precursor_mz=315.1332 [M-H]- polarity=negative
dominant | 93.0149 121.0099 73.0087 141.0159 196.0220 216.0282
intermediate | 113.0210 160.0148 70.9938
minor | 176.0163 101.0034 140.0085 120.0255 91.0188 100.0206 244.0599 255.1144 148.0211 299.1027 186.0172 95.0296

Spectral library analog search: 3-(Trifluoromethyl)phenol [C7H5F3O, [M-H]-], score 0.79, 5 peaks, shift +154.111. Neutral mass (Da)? 316.1399. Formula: C15H19F3N2O2. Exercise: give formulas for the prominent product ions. 141.0159 C7H3F2O-; 121.0099 C7H2FO-; 73.0087 C6H-. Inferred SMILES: CN1CCC(CNC(=O)c2cc(O)ccc2C(F)(F)F)CC1. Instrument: Bruker timsTOF Pro 2. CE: 60 eV. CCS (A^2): 179.3.
